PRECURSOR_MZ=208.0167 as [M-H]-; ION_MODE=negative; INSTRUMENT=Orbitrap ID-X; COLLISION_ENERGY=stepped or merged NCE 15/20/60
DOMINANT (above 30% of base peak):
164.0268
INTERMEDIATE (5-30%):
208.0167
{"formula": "C10H8ClNO2", "smiles": "Cc1ccc2[nH]c(C(=O)O)c(Cl)c2c1"}
